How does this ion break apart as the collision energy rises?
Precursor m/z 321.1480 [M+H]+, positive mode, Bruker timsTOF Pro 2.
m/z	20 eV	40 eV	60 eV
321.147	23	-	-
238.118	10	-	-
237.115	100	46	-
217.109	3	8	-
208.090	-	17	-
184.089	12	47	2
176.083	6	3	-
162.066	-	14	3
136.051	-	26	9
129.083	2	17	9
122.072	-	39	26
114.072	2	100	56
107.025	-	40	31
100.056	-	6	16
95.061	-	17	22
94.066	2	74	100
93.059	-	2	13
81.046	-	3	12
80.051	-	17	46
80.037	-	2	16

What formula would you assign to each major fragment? 237.115 C11H14FN4O+; 208.090 C10H11FN3O+; 184.089 C8H11FN3O+; 162.066 C8H8N3O+; 129.083 C6H10FN2+; 114.072 C6H9FN+; 100.056 C5H7FN+; 80.037 C4H4N2+. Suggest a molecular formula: C14H17FN6O2. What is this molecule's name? N-{[(2S,4S)-4-fluoro-1-[(5-methyl-1,2,4-oxadiazol-3-yl)methyl]pyrrolidin-2-yl]methyl}pyridazine-4-carboxamide. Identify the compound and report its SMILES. c1cnncc1C(=O)NCC1CC(F)CN1Cc1noc(C)n1.
